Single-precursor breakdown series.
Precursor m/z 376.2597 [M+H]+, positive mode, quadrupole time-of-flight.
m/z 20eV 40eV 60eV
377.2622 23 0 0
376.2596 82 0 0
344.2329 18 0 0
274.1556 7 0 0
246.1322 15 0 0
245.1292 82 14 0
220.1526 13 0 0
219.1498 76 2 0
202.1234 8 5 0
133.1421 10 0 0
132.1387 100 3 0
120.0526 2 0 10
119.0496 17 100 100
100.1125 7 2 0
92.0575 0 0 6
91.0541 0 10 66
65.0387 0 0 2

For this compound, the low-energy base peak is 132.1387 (C7H18NO+) and the high-energy base peak is 119.0496 (C8H7O+).
Q: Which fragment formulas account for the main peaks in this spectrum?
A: 344.2329 C20H30N3O2+, 245.1292 C14H17N2O2+, 219.1498 C13H19N2O+, 132.1387 C7H18NO+, 119.0496 C8H7O+, 91.0541 C7H7+
Q: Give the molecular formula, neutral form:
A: C21H33N3O3
Q: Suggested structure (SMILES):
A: COC(CNC(=O)NC1CCN(C(=O)c2ccc(C)cc2)CC1)C(C)(C)C
